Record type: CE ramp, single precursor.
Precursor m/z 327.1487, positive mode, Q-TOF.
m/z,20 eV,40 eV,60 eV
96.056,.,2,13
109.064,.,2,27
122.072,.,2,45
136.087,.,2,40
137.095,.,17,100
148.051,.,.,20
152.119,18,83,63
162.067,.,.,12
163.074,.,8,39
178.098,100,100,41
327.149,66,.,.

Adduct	[M+H]+
Fragments	178.098 C9H12N3O+; 162.067 C8H8N3O+; 152.119 C8H14N3+; 148.051 C7H6N3O+; 136.087 C7H10N3+; 96.056 C4H6N3+
Formula	C14H22N4O3S
Smiles	CC1(NC(=O)Nc2ccc(C(C)(C)C)nn2)CCS(=O)(=O)C1
